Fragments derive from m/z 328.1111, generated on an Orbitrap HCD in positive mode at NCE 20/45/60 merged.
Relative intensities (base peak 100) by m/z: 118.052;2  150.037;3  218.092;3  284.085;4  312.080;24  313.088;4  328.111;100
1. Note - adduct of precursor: [M+H]+
2. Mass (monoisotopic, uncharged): 327.1041
3. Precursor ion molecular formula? C17H18N3O2S+
4. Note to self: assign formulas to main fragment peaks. 313.088 C16H15N3O2S+, 312.080 C16H14N3O2S+, 284.085 C15H14N3OS+
5. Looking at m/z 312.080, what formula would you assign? C16H14N3O2S+
6. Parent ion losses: CH3 (a methyl radical) to 313.088
7. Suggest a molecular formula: C17H17N3O2S
8. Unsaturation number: 11
9. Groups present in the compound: methoxy, thioether, benzene ring
10. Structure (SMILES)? COc1ccc(-c2nnc(SC)n2-c2ccccc2)cc1OC
